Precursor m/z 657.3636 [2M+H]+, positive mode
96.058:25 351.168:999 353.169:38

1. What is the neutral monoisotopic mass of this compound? 328.1787
2. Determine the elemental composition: C19H24N2O3
3. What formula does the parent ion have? C38H49N4O6+
4. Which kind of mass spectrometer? Bruker timsTOF Pro 2
5. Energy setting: 20/40/60 eV combined
6. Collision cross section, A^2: 248.0
